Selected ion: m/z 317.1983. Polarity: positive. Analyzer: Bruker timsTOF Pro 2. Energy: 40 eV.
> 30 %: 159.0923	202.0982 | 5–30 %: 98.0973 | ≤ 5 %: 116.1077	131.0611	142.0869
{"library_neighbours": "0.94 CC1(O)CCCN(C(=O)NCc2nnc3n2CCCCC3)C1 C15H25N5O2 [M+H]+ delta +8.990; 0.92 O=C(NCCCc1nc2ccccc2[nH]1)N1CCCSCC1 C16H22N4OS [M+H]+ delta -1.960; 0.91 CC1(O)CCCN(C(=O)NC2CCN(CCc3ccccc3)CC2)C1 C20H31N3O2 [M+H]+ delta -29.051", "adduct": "[M+H]+", "formula": "C17H24N4O2", "fragments": "202.0982 C11H12N3O+; 159.0923 C10H11N2+; 98.0973 C6H12N+", "name": "N-[3-(1H-1,3-benzodiazol-2-yl)propyl]-4-hydroxy-4-methylpiperidine-1-carboxamide", "smiles": "C(CNC(=O)N1CCC(C)(O)CC1)Cc1nc2ccccc2[nH]1"}
